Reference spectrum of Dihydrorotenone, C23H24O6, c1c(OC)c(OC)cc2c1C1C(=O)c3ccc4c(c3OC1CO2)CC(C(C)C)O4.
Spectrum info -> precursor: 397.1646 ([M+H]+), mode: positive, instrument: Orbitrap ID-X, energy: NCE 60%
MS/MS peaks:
121.0647 / 9 | 124.0518 / 12 | 133.0647 / 12 | 135.0441 / 35 | 139.0753 / 27 | 148.0519 / 9 | 149.0233 / 45 | 151.0754 / 48 | 159.0441 / 100 | 161.0598 / 13 | 162.0677 / 12 | 163.0390 / 11 | 165.0912 / 10 | 167.0341 / 38 | 177.0548 / 28 | 179.0704 / 48 | 187.0391 / 11 | 191.0704 / 50 | 192.0782 / 36 | 215.1071 / 28
